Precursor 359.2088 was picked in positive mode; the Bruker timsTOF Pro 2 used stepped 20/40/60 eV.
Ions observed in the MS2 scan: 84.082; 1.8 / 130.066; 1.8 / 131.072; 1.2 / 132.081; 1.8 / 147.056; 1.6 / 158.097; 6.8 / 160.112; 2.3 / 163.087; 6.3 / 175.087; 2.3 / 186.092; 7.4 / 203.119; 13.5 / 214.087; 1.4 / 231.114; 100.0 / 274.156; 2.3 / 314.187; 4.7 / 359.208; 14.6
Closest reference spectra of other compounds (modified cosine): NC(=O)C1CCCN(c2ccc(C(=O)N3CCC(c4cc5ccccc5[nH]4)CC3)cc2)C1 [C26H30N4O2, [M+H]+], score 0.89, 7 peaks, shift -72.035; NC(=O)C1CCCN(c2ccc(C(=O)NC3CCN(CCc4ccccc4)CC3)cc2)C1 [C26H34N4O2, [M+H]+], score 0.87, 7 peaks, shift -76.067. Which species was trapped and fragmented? [M+H]+. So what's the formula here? C19H26N4O3. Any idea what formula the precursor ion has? C19H27N4O3+. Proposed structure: NC(=O)C1CCCN(c2ccc(C(=O)NC3CCCCNC3=O)cc2)C1. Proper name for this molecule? 1-{4-[(2-oxoazepan-3-yl)carbamoyl]phenyl}piperidine-3-carboxamide.
